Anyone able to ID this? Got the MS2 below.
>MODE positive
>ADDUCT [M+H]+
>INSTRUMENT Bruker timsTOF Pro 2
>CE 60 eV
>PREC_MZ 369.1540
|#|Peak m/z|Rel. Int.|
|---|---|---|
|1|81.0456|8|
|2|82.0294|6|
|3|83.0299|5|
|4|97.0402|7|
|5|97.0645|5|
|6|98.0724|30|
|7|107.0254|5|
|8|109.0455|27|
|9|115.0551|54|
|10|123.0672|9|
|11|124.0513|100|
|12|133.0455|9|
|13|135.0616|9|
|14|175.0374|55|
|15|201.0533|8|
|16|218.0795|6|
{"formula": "C17H19F3N4O2", "smiles": "Cn1ncc(C(=O)NCC2(c3cccc(OC(F)(F)F)c3)CCC2)c1N"}
